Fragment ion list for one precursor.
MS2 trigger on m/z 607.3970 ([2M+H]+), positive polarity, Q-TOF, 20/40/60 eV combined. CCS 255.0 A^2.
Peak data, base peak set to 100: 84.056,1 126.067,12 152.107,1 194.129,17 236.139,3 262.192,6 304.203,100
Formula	C17H25N3O2
Smiles	O=C1CC(c2noc(CCC3CCC3)n2)CN1CC1CCC1
